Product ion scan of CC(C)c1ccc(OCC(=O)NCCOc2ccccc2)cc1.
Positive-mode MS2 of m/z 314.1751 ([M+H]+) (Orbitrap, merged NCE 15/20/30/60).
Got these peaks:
peak_mz	I	Annotation
44.049	7	C2H6N+
56.049	4	C3H6N+
57.057	3	C3H7N+
85.052	47	C4H7NO+
91.054	17	C7H7+
93.069	2	C7H9+
105.070	3	C8H9+
107.049	12	C7H7O+
108.080	4	C7H10N+
121.064	2	C8H9O+
121.101	3	C9H13+
123.044	3
149.096	9	C10H13O+
150.091	3	C9H12NO+
178.086	7	C10H12NO2+
179.106	3	C11H15O2+
220.133	100	C13H18NO2+
314.176	28	C19H24NO3+
